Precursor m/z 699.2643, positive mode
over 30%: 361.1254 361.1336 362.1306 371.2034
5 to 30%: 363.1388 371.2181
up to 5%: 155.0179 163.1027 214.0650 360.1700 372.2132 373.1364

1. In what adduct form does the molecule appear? [2M+Na]+
2. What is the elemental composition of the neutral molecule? C18H18N4O3
3. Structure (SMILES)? CN(Cc1nnc2ccccn12)C(=O)CCc1ccc2c(c1)OCO2
4. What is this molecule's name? 3-(1,3-dioxaindan-5-yl)-N-methyl-N-({[1,2,4]triazolo[4,3-a]pyridin-3-yl}methyl)propanamide
5. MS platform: Bruker timsTOF Pro 2
6. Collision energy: 20/40/60 eV combined
7. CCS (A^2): 244.8
